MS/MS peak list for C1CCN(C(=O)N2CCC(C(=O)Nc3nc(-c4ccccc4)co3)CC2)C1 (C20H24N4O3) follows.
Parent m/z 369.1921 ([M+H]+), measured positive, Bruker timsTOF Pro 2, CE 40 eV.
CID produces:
M/Z	Abundance [%]
112.076	100
98.061	71
187.051	56
161.071	45
84.081	24
209.129	6
181.134	5
94.065	5
298.120	4
110.060	4
138.056	3
254.130	3
116.050	3
91.055	2
118.065	2
